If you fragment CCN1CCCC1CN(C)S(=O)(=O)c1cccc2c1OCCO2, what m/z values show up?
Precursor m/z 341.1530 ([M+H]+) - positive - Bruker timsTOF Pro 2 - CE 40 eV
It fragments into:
112.1130 / 100 C7H14N+
84.0813 / 22 C5H10N+
98.0971 / 8 C6H12N+
110.0972 / 2 C7H12N+
